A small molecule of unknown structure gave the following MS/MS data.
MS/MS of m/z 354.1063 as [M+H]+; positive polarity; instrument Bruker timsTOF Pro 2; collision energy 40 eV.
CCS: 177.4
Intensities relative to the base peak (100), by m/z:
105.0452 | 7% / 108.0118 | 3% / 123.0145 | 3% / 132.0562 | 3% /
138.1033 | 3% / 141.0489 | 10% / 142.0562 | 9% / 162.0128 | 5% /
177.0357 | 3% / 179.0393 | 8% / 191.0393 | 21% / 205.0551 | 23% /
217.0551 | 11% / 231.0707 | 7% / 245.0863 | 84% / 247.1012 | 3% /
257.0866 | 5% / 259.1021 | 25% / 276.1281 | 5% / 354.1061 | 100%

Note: [M+H]+ assumed; M = 354.1063 - 1.0073 = 353.0990 Da.
98 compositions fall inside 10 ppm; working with C14H19N5O2S2 (+2.9 ppm; RDBE 8).
Peak-by-peak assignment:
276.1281 C13H18N5S+, loss of CH2O2S
259.1021 C13H15N4S+, loss of CH5NO2S
245.0863 C12H13N4S+, loss of C2H7NO2S
231.0707 C11H11N4S+, loss of C3H9NO2S
217.0551 C10H9N4S+, loss of C4H11NO2S
205.0551 C9H9N4S+, loss of C5H11NO2S
191.0393 C8H7N4S+, loss of C6H13NO2S
179.0393 C7H7N4S+, loss of C7H13NO2S
162.0128 C7H4N3S+, loss of C7H16N2O2S
Likely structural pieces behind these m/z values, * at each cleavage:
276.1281 *NCC1CCCN(c2nnc(-c3ccccn3)s2)C1
259.1021 *CC1CCCN(c2nnc(-c3ccccn3)s2)C1
245.0863 *C1CCCN(c2nnc(-c3ccccn3)s2)C1
231.0707 *CCCN(C*)c1nnc(-c2ccccn2)s1
The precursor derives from N-({1-[5-(pyridin-2-yl)-1,3,4-thiadiazol-2-yl]piperidin-3-yl}methyl)methanesulfonamide (C14H19N5O2S2), SMILES CS(=O)(=O)NCC1CCCN(c2nnc(-c3ccccn3)s2)C1.
